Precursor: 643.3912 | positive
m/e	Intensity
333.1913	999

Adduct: [2M+Na]+
Formula: C15H26N4O3
Rdbe: 5
Instrument: Bruker timsTOF Pro 2
Collision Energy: 20/40/60 eV combined
Ccs: 274.6
